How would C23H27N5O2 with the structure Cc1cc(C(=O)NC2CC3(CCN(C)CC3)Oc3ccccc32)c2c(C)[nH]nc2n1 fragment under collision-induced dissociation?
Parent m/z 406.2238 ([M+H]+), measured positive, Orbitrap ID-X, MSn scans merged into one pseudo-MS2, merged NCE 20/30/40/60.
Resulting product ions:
TALL, > 30 %: 216.138 44.049. MEDIUM, 5–30 %: 406.224 112.112 146.071 191.093 70.065 174.066.
